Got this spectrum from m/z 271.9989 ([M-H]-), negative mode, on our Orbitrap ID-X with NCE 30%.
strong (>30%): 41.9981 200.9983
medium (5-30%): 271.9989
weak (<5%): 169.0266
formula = C11H6F3NO2S
precursor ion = C11H5F3NO2S-
diagnostic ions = 41.9981 = cyanate
smiles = O=C1NC(=O)C(=Cc2cccc(C(F)(F)F)c2)S1
name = TCS-PIM-1-4a
